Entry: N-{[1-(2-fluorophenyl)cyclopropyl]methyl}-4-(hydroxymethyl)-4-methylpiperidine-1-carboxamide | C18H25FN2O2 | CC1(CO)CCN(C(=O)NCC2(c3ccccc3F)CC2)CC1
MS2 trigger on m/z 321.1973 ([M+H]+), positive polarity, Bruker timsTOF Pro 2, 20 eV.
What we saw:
321.198	86	C18H26FN2O2+
173.129	4	C8H17N2O2+
166.103	12	C10H13FN+
156.102	100	C8H14NO2+
130.123	76	C7H16NO+
112.112	13	C7H14N+
96.082	2	C6H10N+
95.086	2	C7H11+
